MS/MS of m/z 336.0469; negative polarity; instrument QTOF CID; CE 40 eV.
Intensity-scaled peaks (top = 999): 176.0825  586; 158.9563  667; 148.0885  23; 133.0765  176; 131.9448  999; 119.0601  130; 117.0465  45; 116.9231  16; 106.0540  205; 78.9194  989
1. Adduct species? [M-H]-
2. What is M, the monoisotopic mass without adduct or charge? 337.0538
3. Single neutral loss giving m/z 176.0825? C4H5BrN2
4. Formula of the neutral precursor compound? C13H16BrN5O
5. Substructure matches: amide; piperidine; imidazole; pyrazole; aryl bromide
6. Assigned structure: Cn1ncc(Br)c1C(=O)N1CCCCC1c1ncc[nH]1
